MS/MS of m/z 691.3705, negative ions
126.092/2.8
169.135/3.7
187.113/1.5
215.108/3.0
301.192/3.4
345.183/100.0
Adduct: [2M-H]-
Formula: C19H26N2O4
Smiles: CC(C)(C)C(=O)N1CCN(C(=O)CCc2ccc(C(=O)O)cc2)CC1
Instrument: Bruker timsTOF Pro 2
Collision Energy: stepped 20/40/60 eV
Ccs: 261.9
